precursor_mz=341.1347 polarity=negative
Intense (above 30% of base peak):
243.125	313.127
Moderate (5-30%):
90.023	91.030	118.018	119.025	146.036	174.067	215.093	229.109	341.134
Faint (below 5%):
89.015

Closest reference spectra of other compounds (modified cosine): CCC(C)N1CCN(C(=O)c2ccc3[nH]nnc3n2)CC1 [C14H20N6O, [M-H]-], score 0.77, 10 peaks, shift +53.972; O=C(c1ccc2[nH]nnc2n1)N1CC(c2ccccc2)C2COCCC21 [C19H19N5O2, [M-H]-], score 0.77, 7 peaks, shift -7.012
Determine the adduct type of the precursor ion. [M-H]-
What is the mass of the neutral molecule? 342.1416
Formula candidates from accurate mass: C14H17F3N6O (+1.1 ppm), C11H18F4N6O2 (-2.2 ppm), C14H28FO4PS (-3.0 ppm), C11H19ClN10O (-3.5 ppm), C16H23F5S (-6.1 ppm); 64 CHNOPSFCl formulas within 10 ppm
MolecularFormula: C14H17F3N6O
Exercise: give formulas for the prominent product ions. 229.109 C12H13N4O-; 215.093 C11H11N4O-
Give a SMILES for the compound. CC1CN(C(=O)c2ccc3[nH]nnc3n2)CC(C)N1CC(F)(F)F
Which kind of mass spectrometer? Bruker timsTOF Pro 2
CE: 40 eV
Collision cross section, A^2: 177.5
